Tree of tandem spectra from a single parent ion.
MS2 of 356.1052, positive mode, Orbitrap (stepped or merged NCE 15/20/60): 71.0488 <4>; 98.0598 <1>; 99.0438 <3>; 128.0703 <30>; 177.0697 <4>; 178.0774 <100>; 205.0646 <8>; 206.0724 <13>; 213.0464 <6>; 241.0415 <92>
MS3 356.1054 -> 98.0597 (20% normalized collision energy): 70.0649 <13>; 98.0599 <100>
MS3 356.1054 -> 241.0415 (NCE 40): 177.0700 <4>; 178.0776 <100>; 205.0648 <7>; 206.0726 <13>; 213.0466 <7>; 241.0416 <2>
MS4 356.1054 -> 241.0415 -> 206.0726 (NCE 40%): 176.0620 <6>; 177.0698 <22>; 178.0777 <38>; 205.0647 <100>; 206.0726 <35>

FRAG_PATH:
C20H19ClNO3+ -(C15H11ClO2)-> C5H8NO+
C20H19ClNO3+ -(C5H9NO2)-> C15H10ClO+ -(Cl)-> C15H10O+
1. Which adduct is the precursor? [M+H]+
2. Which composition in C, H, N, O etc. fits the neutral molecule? C20H18ClNO3
3. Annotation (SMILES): O1CCC(C(=O)NCc2oc3ccc(Cl)cc3c2-c2ccccc2)C1
